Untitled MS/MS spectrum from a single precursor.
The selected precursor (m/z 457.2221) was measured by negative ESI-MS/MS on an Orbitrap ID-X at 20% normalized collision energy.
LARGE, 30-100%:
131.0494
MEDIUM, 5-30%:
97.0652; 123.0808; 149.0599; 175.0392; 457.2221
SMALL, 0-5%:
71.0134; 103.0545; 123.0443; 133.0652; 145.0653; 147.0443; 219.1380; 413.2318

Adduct [M-H]- -> M = 457.2221 + 1.0073 = 458.2294 Da
For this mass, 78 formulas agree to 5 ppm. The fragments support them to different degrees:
C20H35N4O6P -0.1 ppm, 100%
C21H35ClN4O5 -0.5 ppm, 100%
C27H35FO3S +0.6 ppm, 100%
C24H36F2O4S -1.9 ppm, 100%
C26H34O7 -2.4 ppm, 100%
Equal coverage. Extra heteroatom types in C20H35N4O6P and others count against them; C26H34O7 stands (-2.4 ppm, RDBE 10).
Assign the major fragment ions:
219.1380 C14H19O2-, loss of C12H14O5
175.0392 C10H7O3-, loss of C16H26O4
149.0599 C9H9O2-, loss of C17H24O5
145.0653 C10H9O-, loss of C16H24O6
131.0494 C9H7O-, loss of C17H26O6
123.0808 C8H11O-, loss of C18H22O6
97.0652 C6H9O-, loss of C20H24O6
Fragment-to-structure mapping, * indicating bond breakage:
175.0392 *C(=O)C=CC=CC=CC=CC(=O)O
149.0599 *C=CC=CC=CC=CC(=O)O
123.0808 *C1(C)OC1CC=C(C)C
97.0652 *OC(*)CC=C(C)C
Verdict: fumagillin, formula C26H34O7, SMILES COC1C(OC(=O)C=CC=CC=CC=CC(=O)O)CCC2(CO2)C1C1(C)OC1CC=C(C)C.
